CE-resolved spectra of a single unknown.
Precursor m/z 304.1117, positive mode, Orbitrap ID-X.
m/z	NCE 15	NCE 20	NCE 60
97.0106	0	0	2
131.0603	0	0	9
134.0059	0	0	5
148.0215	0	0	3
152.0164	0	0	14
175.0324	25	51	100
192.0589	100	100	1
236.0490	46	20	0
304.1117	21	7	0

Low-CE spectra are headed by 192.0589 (C9H10N3S+); high-CE spectra are headed by 175.0324 (C9H7N2S+).
- What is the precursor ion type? [M+H]+
- Which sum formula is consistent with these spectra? C15H17N3O2S
- Putative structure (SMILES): O=C(NCc1nccnc1-c1ccsc1)OC1CCCC1
